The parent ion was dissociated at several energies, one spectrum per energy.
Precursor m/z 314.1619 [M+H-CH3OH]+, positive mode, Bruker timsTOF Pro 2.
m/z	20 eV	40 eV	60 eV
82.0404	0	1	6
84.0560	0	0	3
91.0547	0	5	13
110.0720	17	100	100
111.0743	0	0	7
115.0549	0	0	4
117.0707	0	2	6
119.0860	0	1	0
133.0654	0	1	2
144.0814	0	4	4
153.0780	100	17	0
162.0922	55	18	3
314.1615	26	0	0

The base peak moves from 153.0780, C6H9N4O+, at the lowest energy to 110.0720, C5H8N3+, at the highest.
Annotate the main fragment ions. 162.0922 C10H12NO+; 153.0780 C6H9N4O+; 110.0720 C5H8N3+; 91.0547 C7H7+. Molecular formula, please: C17H23N5O3. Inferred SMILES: COc1cc(OC)cc(N2CCC(N(C)Cc3cn(C)nn3)C2=O)c1.
